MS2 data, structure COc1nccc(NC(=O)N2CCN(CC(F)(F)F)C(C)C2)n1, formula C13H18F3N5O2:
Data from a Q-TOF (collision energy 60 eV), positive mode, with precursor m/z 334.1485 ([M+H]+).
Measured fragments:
tall (over 30%): 108.056	109.040	152.046
medium (5 to 30%): 66.035	70.029	70.066	81.045	95.025	106.048	109.077	113.020	126.053	140.070	141.016	153.064	167.079
